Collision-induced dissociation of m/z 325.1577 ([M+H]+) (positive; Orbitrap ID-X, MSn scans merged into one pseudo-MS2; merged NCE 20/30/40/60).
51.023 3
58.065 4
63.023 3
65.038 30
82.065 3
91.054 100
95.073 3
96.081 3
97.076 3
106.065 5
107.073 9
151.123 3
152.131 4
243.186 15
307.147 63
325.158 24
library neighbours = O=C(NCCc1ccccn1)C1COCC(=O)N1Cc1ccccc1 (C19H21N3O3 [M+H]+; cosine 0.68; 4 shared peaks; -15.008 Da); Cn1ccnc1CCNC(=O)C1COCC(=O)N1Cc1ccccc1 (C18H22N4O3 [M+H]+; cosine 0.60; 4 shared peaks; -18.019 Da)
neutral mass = 324.1508
candidate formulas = C16H24N2O3S (-1.0 ppm), C9H18F6N6 (+2.2 ppm), C13H22F2N2O5 (+2.3 ppm), C9H24N8OS2 (-3.2 ppm); 20 CHNOPSFCl formulas within 5 ppm
formula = C16H24N2O3S
precursor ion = C16H25N2O3S+
fragments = 307.147 C16H23N2O2S+; 107.073 C7H9N+; 106.065 C7H8N+; 91.054 C7H7+; 65.038 C5H5+
neutral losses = H2O (water) to 307.147
groups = alcohol, tertiary amine, sulfonamide, benzene ring, piperazine
smiles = O=S(=O)(Cc1ccccc1)N1CCN(CC(O)C2CC2)CC1
